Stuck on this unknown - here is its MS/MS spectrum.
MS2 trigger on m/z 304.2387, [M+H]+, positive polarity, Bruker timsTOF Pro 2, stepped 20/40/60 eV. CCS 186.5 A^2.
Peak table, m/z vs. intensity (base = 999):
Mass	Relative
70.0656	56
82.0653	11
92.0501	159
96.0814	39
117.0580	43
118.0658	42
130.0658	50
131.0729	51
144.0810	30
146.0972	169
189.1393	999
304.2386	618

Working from [M+H]+: M = 304.2387 - 1.0073 = 303.2314 Da.
Candidates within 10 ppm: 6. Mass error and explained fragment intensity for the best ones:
C18H29N3O +1.2 ppm, 100%
C15H30FN3O2 -2.6 ppm, 6%
C16H34NO2P -4.3 ppm, 6%
C11H26FN9 +6.3 ppm, 73%
C15H33N3OS -9.9 ppm, 6%
Scoring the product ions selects C18H29N3O (mass error +1.2 ppm, RDBE 6).
The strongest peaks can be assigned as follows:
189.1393 C12H17N2+, loss of C6H13NO
146.0972 C10H12N+, loss of C8H18N2O
131.0729 C9H9N+, loss of C9H21N2O
92.0501 C6H6N+, loss of C12H24N2O
70.0656 C4H8N+, loss of C14H22N2O
Possible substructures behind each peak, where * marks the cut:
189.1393 *CN1CCC(Cc2cccnc2)CC1
92.0501 *Cc1cccnc1
Name: N-(3-methylbutan-2-yl)-2-{4-[(pyridin-3-yl)methyl]piperidin-1-yl}acetamide; Formula: C18H29N3O; SMILES: CC(C)C(C)NC(=O)CN1CCC(Cc2cccnc2)CC1
